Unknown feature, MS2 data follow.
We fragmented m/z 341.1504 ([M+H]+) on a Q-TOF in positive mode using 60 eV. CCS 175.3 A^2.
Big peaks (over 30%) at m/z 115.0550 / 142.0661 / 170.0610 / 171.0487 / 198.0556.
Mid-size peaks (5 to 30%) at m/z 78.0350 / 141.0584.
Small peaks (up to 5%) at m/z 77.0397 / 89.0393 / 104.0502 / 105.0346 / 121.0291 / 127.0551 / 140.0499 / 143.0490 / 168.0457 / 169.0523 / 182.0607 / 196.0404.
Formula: C19H20N2O4
Smiles: COC(=O)C1CN(C(=O)c2ccccc2Oc2cccnc2)CC1C
